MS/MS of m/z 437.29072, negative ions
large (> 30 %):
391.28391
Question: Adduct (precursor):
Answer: [M+HCOO]-
Question: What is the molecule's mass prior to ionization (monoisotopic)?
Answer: 392.2927
Question: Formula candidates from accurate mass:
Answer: C24H40O4 (-0.4 ppm), C17H40N6O2S (-2.1 ppm), C21H41FO5 (-3.3 ppm); 10 CHNOPSFCl formulas within 5 ppm
Question: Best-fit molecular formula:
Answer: C24H40O4
Question: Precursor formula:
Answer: C25H41O6-
Question: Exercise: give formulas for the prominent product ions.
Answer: 391.28391 C24H39O4-
Question: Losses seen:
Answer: CH2O2 (formic acid from the adduct) to 391.28391
Question: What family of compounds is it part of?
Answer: Lipids and lipid-like molecules > Steroids and steroid derivatives > Bile acids, alcohols and derivatives
Question: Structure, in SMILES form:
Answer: C1(O)CCC2(C)C(CCC3C2CC(O)C2(C)C(C(C)CCC(=O)O)CCC32)C1
Question: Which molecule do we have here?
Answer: Deoxycholic acid
Question: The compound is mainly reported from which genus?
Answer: Homo
Question: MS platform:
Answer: Orbitrap ID-X
Question: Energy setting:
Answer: 20% (normalized)
